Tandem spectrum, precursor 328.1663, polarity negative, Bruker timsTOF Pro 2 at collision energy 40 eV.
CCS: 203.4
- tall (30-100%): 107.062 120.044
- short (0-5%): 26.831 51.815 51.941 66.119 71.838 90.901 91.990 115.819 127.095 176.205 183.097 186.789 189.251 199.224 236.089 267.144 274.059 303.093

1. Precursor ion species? [M-H]-
2. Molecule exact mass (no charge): 329.1739
3. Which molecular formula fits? C18H23N3O3
4. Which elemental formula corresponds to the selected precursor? C18H22N3O3-
5. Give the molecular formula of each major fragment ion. 120.044 C7H6NO-, 107.062 C6H7N2-
6. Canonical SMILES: Cc1nn(C(C)(C)C)cc1C(C)NC(=O)c1cccc(C(=O)O)c1
